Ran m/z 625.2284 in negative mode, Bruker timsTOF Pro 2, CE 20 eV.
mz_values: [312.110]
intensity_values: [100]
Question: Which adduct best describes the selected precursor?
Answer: [2M-H]-
Question: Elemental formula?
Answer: C15H15N5O3
Question: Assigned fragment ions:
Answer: 312.110 C15H14N5O3-
